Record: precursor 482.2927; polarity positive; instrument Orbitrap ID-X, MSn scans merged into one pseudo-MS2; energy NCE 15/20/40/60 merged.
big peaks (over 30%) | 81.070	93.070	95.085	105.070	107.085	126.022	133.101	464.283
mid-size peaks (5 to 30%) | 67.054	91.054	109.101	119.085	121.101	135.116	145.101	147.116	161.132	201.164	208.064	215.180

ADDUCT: [M+H-H2O]+
NEUTRAL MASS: 499.2968
FORMULA: C26H45NO6S
FRAGMENTS: 464.283 C26H42NO4S+, 126.022 C2H8NO3S+, 81.070 C6H9+
CLASS: Bile acids, alcohols and derivatives
SMILES: CC(CCC(=O)NCCS(=O)(=O)O)C1CCC2C3C(O)CC4CC(O)CCC4(C)C3CCC12C
REPORTED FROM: Homo sapiens
